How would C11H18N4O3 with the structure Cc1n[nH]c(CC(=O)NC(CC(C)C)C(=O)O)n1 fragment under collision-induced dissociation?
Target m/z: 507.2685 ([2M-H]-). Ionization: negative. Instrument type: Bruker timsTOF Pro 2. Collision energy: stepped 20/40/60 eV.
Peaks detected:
96.057|5 C4H6N3-
122.036|19 C5H4N3O-
130.087|42 C6H12NO2-
209.141|3 C10H17N4O-
235.120|2 C11H15N4O2-
253.131|100 C11H17N4O3-
